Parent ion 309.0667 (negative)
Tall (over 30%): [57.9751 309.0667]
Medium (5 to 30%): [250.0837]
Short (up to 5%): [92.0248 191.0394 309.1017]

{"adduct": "[M-H]-", "formula": "C13H10N8S", "fragments": "92.0248 C4H2N3-", "groups": "nitrile; pyridine; pyrimidine", "smiles": "Cn1c(Sc2ncc(C#N)c(N)n2)nnc1-c1ccncc1", "instrument": "Orbitrap ID-X", "collision_energy": "NCE 20%"}
